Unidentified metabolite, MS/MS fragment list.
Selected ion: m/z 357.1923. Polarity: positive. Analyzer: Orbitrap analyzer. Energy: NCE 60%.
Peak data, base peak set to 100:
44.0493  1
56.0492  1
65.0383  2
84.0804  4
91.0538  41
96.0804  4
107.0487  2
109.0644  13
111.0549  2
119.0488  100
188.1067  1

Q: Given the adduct [M+H]+, what is the neutral mass? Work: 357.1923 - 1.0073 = 356.1850 Da.
At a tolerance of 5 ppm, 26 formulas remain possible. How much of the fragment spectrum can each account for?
C19H24N4O3 +0.5 ppm, 100%
C12H24N10OS -1.4 ppm, 100%
C16H25FN4O4 -2.7 ppm, 100%
Candidate C19H24N4O3 preferred (+0.5 ppm, RDBE 10); candidates such as C12H24N10OS achieve the same coverage only with more heteroatom kinds.
Given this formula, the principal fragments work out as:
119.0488 C8H7O+, loss of C11H18N4O2
109.0644 C7H9O+, loss of C12H16N4O2
96.0804 C6H10N+, loss of C13H15N3O3
91.0538 C7H7+, loss of C12H18N4O3
84.0804 C5H10N+, loss of C14H15N3O3; tetrahydropyridinium (piperidine type)
Here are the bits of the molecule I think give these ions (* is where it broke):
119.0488 *C(=O)c1ccccc1C
96.0804 *CN1CCC(*)CC1
91.0538 *c1ccccc1C
84.0804 *C1CCN(*)CC1
The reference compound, Cc1cc(NC(=O)CN2CCC(NC(=O)c3ccccc3C)CC2)no1, has the formula C19H24N4O3.
